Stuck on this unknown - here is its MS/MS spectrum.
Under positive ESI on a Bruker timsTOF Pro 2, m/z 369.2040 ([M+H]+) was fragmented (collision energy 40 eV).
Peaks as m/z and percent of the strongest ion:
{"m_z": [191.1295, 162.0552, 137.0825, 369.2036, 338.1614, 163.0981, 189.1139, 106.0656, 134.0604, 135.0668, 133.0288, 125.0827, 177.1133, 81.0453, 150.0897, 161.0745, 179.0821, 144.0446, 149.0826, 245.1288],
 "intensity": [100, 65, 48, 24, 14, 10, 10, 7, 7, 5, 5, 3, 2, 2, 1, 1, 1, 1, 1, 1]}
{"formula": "C19H24N6O2", "smiles": "C(NC(=O)c1cccc(C(=O)NC)c1)C1CCCN1c1cc(NC)ncn1"}
